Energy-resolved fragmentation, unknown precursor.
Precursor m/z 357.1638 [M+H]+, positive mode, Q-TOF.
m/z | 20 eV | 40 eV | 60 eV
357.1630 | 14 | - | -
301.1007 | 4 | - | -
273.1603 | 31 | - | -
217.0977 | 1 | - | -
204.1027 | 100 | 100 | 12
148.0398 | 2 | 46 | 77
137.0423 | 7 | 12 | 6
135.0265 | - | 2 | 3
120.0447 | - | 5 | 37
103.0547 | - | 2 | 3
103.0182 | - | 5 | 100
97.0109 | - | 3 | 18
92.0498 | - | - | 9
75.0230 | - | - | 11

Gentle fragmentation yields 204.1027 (C12H14NO2+) as the main ion, while stronger fragmentation makes 103.0182 (C7H3O+) the main ion.
fragments	273.1603 C16H21N2O2+, 204.1027 C12H14NO2+, 148.0398 C8H6NO2+, 137.0423 C8H9S+, 120.0447 C7H6NO+, 103.0182 C7H3O+, 97.0109 C5H5S+, 75.0230 C6H3+
formula	C20H24N2O2S
smiles	CC(C)(C)NC(=O)c1ccc(C(=O)N2CCCC2c2cccs2)cc1
